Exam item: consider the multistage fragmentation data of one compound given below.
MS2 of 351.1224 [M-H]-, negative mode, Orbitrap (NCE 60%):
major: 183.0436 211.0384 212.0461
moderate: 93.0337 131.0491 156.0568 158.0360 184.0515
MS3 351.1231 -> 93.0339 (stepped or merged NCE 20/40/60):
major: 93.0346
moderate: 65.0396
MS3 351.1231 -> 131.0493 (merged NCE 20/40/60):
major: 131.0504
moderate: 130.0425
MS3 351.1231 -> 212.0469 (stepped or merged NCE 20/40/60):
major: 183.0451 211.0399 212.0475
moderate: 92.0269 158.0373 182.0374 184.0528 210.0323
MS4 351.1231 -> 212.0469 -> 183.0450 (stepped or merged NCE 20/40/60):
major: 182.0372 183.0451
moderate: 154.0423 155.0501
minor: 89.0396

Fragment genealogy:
C21H19O5- -(C15H14O4)-> C6H5O-
C21H19O5- -(C12H12O4)-> C9H7O-
C21H19O5- -(C8H11O2)-> C13H8O3- -(CHO)-> C12H7O2-
Based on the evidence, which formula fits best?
C21H20O5
Suggested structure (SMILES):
C#CCOc1ccc(C(=O)c2ccc(OCCCCC(=O)O)cc2)cc1
